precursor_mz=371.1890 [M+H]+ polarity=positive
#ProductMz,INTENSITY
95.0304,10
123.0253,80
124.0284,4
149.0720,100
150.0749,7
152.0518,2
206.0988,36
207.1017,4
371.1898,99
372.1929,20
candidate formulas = C11H26N6O8 (+1.4 ppm), C12H22N10O4 (-2.2 ppm), C20H23FN4O2 (+3.3 ppm); 64 CHNOPSFCl formulas within 10 ppm
formula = C20H23FN4O2
smiles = O=C(NC1CCN(C(=O)c2ccccc2F)CC1)c1[nH]nc2c1CCCC2
name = N-[1-(2-fluorobenzoyl)piperidin-4-yl]-4,5,6,7-tetrahydro-2H-indazole-3-carboxamide
instrument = Bruker timsTOF Pro 2
collision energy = stepped 20/40/60 eV
ccs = 186.7
